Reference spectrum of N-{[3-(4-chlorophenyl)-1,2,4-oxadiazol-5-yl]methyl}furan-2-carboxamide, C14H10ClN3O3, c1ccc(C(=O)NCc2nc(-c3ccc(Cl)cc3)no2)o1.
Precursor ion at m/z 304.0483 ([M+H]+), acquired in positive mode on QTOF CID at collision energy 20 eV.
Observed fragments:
strong (>30%): 124.040 [C6H6NO2+] 95.013 [C5H3O2+]
medium (5-30%): 152.035
weak (<5%): 126.045 125.038
Ion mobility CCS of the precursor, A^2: 167.3
